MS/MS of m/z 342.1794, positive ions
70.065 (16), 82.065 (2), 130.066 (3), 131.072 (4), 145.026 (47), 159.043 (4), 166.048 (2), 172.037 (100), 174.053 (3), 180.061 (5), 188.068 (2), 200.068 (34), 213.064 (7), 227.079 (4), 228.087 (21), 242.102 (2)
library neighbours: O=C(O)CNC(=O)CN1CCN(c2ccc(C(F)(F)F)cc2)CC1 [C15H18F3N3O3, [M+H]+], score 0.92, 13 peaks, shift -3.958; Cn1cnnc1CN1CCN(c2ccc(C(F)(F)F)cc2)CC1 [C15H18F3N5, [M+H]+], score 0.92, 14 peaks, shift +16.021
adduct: [M+H]+
formula: C17H22F3N3O
precursor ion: C17H23F3N3O+
fragments: 228.087 C11H11F3N2+; 227.079 C11H10F3N2+; 213.064 C10H8F3N2+; 200.068 C10H9F3N+; 180.061 C10H8F2N+; 172.037 C8H5F3N+; 145.026 C7H4F3+; 70.065 C4H8N+
smiles: O=C(CCN1CCN(c2cccc(C(F)(F)F)c2)CC1)NC1CC1
instrument: Bruker timsTOF Pro 2
collision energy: 60 eV
ccs: 186.2
